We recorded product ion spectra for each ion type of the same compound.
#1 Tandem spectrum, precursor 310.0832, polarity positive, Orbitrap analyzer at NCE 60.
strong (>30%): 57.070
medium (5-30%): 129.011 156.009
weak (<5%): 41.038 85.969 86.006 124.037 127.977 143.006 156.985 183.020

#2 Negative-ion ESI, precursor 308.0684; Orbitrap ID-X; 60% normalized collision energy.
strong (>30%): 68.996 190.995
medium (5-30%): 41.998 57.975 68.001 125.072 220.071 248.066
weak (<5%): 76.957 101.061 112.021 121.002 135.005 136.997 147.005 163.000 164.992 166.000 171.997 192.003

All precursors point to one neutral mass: 309.0759 from 310.0832 as [M+H]+, 309.0757 from 308.0684 as [M-H]-.
FORMULA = C11H14F3N3O2S
FRAGMENTS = from the [M+H]+ precursor, 129.011 C4H5N2OS+, 57.070 C4H9+, 41.038 C3H5+
SMILES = CC(C)(C)C(=O)NC1(C(F)(F)F)N=C2SCCN2C1=O
